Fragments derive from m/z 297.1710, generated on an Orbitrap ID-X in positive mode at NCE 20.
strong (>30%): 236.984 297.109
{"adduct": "[M+H-H2O]+", "formula": "C17H22N4O2"}
